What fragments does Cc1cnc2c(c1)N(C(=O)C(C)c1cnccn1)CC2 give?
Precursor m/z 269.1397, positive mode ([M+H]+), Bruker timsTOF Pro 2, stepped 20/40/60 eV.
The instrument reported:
106.066 8 C7H8N+
108.078 4
109.077 6 C6H9N2+
118.066 3 C8H8N+
119.061 3 C7H7N2+
120.069 2 C7H8N2+
133.077 12 C8H9N2+
135.092 42 C8H11N2+
161.072 56 C9H9N2O+
269.140 100 C15H17N4O+
